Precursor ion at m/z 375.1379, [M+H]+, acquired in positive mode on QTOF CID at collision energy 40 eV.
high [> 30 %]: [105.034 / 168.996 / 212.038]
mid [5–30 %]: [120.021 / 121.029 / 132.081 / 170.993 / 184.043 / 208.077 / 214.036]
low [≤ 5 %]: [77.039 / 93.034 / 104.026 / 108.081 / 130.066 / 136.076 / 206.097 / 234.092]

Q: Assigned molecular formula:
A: C19H22N2O4S
Q: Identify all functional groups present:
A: amide, methoxy, sulfonamide, benzene ring
Q: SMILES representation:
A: COC1Cc2ccccc2N(C(=O)c2cccc(S(=O)(=O)N(C)C)c2)C1
